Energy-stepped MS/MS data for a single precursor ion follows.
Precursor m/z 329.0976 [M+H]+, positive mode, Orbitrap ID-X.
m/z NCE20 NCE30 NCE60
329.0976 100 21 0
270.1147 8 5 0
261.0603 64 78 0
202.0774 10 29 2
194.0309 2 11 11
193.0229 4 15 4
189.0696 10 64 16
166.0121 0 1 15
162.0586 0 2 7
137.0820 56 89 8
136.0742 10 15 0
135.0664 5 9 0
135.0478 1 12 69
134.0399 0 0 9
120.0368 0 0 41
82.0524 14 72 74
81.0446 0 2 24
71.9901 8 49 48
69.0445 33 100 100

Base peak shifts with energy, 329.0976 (C15H14FN6S+) first, then 69.0445 (C3H5N2+) at the top of the ramp.
- Fragment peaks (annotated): 261.0603 C12H10FN4S+; 82.0524 C4H6N2+; 81.0446 C4H5N2+; 69.0445 C3H5N2+
- Write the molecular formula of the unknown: C15H13FN6S
- Predicted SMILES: Fc1ccc(-c2cn3nc(NCCn4ccnc4)sc3n2)cc1
